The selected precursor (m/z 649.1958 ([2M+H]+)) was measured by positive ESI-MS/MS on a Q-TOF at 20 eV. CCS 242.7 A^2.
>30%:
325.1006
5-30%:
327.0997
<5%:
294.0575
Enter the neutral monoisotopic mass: 324.0932
Deduce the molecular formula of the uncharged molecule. C18H16N2O2S
